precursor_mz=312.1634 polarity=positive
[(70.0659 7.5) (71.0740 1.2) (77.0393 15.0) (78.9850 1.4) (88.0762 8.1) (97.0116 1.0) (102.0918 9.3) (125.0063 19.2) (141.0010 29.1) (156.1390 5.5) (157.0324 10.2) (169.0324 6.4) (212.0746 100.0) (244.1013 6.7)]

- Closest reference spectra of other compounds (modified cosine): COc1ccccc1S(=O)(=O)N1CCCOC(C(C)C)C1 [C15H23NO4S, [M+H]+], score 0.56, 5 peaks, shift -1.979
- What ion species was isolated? [M+H]+
- Neutral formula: C16H25NO3S
- Product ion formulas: 212.0746 C10H14NO2S+, 157.0324 C7H9O2S+, 141.0010 C6H5O2S+, 125.0063 C6H5OS+, 102.0918 C5H12NO+, 88.0762 C4H10NO+, 77.0393 C6H5+, 70.0659 C4H8N+
- Characteristic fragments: 77.0393 = phenyl
- Functional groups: sulfone, methoxy, tertiary amine, benzene ring
- What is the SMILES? COCCN(CCS(=O)(=O)c1ccccc1)C1CCCC1
- Instrument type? Bruker timsTOF Pro 2
- Energy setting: 40 eV
- Collision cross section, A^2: 168.2
